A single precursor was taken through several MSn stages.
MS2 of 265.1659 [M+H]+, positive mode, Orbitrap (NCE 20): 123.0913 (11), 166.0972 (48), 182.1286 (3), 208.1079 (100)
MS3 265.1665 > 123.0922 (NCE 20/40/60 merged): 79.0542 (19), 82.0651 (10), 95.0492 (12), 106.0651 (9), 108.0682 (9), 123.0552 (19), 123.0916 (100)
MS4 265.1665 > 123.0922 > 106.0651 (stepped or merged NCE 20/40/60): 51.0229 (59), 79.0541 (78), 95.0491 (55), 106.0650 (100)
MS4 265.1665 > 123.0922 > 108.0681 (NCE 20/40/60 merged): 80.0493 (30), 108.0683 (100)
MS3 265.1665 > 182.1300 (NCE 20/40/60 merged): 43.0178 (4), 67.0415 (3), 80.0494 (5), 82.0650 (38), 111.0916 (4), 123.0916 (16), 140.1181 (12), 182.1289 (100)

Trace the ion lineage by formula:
C13H21N4O2+ -(C6H10N2O2)-> C7H11N2+ -(H3N)-> C7H8N+
C13H21N4O2+ -(C6H10N2O2)-> C7H11N2+ -(CH3)-> C6H8N2+
FORMULA: C13H20N4O2
SMILES: n1c(CC2CCN(C(=O)NC3CC3)CC2)noc1C
